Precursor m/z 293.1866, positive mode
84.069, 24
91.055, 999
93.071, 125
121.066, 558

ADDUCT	[M+H]+
FORMULA	C16H24N2O3
DIAGNOSTIC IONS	91.055 = benzyl/tropylium
NAME	2-{4-[(2-methoxyphenyl)methyl]piperazin-1-yl}butanoic acid
SMILES	CCC(C(=O)O)N1CCN(Cc2ccccc2OC)CC1
INSTRUMENT	Bruker timsTOF Pro 2
COLLISION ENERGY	40 eV
CCS	167.8
